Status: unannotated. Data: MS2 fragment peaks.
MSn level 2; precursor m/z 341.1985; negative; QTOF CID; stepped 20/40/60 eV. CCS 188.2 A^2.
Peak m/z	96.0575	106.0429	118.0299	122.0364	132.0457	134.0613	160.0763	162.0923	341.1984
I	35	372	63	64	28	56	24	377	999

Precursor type [M-H]-; M(neutral) = 341.1985 + 1.0073 = 342.2058 Da.
Of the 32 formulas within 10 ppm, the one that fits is C19H26N4O2 (+0.6 ppm, RDBE 9).
MS2 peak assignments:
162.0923 C10H12NO-, loss of C9H13N3O
134.0613 C8H8NO-, loss of C11H17N3O
122.0364 C5H4N3O-, loss of C14H21NO
118.0299 C7H4NO-, loss of C12H21N3O
106.0429 C5H4N3-, loss of C14H21NO2
96.0575 C4H6N3-, loss of C15H19NO2
Possible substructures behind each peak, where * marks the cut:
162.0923 *N(Cc1cccc(O)c1)C1CC1
122.0364 *C(=O)Nc1cc(C)nn1*
118.0299 *N(*)Cc1cccc(O)c1
96.0575 *Nc1cc(C)nn1*
The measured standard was 3-(1-tert-butyl-3-methyl-1H-pyrazol-5-yl)-1-cyclopropyl-1-[(3-hydroxyphenyl)methyl]urea (C19H26N4O2), SMILES N(Cc1cccc(O)c1)(C(=O)Nc1cc(C)nn1C(C)(C)C)C1CC1.
